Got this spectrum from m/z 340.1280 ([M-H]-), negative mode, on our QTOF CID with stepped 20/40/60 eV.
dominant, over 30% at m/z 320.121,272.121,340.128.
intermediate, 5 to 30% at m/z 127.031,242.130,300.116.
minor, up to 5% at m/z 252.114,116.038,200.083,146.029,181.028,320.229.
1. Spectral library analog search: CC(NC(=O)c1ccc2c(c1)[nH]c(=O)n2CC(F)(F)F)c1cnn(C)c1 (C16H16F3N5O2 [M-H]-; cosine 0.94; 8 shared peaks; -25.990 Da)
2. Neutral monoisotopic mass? 341.1351
3. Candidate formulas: C16H18F3N3O2 (+0.5 ppm), C14H23F3NO3P (-4.4 ppm), C11H25ClN5O3P (-9.0 ppm); 55 CHNOPSFCl formulas within 10 ppm
4. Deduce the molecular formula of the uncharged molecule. C16H18F3N3O2
5. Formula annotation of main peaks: 320.121 C16H16F2N3O2-; 300.116 C16H15FN3O2-; 272.121 C15H15FN3O-; 252.114 C15H14N3O-; 242.130 C14H16N3O-; 127.031 C8H3N2-
6. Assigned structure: CCN(CC1CC1)C(=O)c1ccc2[nH]c(=O)n(CC(F)(F)F)c2c1
7. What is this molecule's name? N-(cyclopropylmethyl)-N-ethyl-2-oxo-3-(2,2,2-trifluoroethyl)-2,3-dihydro-1H-1,3-benzodiazole-5-carboxamide
